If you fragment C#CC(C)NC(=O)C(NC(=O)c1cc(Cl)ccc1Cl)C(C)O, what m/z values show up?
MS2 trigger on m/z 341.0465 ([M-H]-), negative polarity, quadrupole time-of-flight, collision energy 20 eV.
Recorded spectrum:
109.042 225
144.959 57
144.962 47 C6H3Cl2-
151.052 999 C7H7N2O2-
166.006 325 C8H5ClNO-
218.038 104
227.962 327 C9H4Cl2NO2-
297.020 350 C13H11Cl2N2O2-
CCS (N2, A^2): 177.4
